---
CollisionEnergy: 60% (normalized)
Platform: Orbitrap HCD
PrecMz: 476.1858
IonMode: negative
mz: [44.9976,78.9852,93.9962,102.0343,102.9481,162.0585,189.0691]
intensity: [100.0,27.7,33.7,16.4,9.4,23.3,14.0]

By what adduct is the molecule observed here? [M+HCOO]-
What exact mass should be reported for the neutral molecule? 431.1879
Formula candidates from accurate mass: C14H25N9O7 (-0.2 ppm), C22H29N3O4S (-0.7 ppm), C16H34ClN3O6S (+4.4 ppm), C19H27F6NO3 (-4.4 ppm); 72 CHNOPSFCl formulas within 5 ppm
Predicted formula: C22H29N3O4S
Structure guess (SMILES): COC1(CNC(=O)NC(c2ccccc2)c2ccccc2)CCN(S(C)(=O)=O)CC1
